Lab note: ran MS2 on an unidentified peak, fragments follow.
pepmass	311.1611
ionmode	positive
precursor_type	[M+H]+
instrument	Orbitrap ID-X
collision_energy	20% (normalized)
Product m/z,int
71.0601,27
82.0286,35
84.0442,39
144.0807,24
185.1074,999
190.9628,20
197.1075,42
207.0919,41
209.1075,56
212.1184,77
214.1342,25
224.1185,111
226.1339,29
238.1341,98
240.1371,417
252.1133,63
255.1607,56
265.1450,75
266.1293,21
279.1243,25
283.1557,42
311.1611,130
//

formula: C16H18N6O
smiles: Cn1cc(-c2ccc(CCNC(=O)c3cn(C)nn3)cc2)cn1
name: 1-methyl-N-{2-[4-(1-methyl-1H-pyrazol-4-yl)phenyl]ethyl}-1H-1,2,3-triazole-4-carboxamide
